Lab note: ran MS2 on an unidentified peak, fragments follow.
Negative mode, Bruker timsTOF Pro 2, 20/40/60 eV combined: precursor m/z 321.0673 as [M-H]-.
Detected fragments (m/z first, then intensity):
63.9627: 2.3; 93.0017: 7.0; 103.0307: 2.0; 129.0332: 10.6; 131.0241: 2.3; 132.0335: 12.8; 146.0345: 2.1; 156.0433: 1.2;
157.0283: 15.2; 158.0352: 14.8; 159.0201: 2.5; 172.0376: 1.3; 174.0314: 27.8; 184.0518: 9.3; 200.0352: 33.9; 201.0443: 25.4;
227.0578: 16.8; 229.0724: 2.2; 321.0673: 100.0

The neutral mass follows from [M-H]- as 321.0673 + 1.0073 = 322.0746 Da.
Mass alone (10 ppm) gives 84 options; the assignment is C13H14N4O4S, error +3.1 ppm, RDBE 9.
Assigned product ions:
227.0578 C11H7N4O2-, loss of C2H6O2S
132.0335 C7H4N2O-, loss of C6H9N2O3S
93.0017 C2H5O2S-, loss of C11H8N4O2
Cleaved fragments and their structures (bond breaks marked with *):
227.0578 *CCc1noc(-c2cccc3[nH]c(=O)[nH]c23)n1
132.0335 *c1cccc2[nH]c(=O)[nH]c12
93.0017 *S(=O)(=O)CC
The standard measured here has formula C13H14N4O4S and structure CCS(=O)(=O)CCc1noc(-c2cccc3[nH]c(=O)[nH]c23)n1.
